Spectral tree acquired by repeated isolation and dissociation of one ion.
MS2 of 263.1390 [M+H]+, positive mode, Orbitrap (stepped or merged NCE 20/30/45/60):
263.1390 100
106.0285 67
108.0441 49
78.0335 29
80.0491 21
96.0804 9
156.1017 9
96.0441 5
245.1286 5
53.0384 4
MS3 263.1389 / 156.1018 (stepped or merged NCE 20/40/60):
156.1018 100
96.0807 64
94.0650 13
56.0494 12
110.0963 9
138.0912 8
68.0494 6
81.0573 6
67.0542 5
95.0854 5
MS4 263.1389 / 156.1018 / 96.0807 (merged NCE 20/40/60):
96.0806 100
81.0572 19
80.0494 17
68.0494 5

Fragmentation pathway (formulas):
C14H19N2O3+, minus C6H5NO gives C8H14NO2+, minus C2H4O2 gives C6H10N+
Q: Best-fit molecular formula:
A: C14H18N2O3
Q: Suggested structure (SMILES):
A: O=C(O)CCC1CCCN(C(=O)c2cccnc2)C1
Q: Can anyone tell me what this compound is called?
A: 3-[1-(pyridine-3-carbonyl)piperidin-3-yl]propanoic acid
